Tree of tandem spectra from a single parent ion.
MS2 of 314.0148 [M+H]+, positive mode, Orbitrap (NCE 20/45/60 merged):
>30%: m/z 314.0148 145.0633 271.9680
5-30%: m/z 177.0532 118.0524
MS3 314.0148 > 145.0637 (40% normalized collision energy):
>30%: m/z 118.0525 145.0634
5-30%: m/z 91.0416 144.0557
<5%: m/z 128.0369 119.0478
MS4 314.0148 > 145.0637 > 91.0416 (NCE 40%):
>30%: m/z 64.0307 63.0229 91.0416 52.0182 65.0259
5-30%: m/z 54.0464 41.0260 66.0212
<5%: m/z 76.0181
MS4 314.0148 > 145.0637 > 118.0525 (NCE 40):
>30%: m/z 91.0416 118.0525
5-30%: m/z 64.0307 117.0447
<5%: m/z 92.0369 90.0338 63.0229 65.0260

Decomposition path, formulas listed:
C11H13IN3+ -(C3H6I)-> C8H7N3+ -(C2H2N2)-> C6H5N+
C11H13IN3+ -(C3H6I)-> C8H7N3+ -(CHN)-> C7H6N2+
What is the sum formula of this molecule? C11H12IN3. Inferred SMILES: CC(C)Nc1ncnc2ccc(I)cc12.
